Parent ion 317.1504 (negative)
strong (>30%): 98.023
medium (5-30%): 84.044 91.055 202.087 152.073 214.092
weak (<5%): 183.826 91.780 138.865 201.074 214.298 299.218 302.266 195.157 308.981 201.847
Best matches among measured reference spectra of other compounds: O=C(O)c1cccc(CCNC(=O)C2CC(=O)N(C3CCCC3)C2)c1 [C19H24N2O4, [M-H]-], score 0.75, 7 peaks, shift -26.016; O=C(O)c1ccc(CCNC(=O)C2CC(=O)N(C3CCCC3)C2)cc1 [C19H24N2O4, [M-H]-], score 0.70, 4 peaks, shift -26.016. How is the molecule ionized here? [M-H]-. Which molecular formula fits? C17H22N2O4. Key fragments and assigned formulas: 202.087 C12H12NO2-; 98.023 C4H4NO2-; 91.055 C7H7-; 84.044 C4H6NO-. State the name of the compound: 3-(2-{[5-oxo-1-(propan-2-yl)pyrrolidin-3-yl]formamido}ethyl)benzoic acid. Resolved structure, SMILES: CC(C)N1CC(C(=O)NCCc2cccc(C(=O)O)c2)CC1=O. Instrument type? Bruker timsTOF Pro 2. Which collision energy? 40 eV. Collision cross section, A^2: 192.9.
